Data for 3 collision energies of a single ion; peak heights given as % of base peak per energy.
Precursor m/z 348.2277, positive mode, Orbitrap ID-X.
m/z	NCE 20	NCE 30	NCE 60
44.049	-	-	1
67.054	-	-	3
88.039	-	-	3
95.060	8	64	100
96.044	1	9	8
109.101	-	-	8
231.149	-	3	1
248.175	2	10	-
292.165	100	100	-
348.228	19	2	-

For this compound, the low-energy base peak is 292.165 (C15H22N3O3+) and the high-energy base peak is 95.060 (C5H7N2+).
{"adduct": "[M+H]+", "formula": "C19H29N3O3", "smiles": "C(=O)(NC(C)C1CCC(C(=O)Nc2ccncc2)CC1)OC(C)(C)C"}
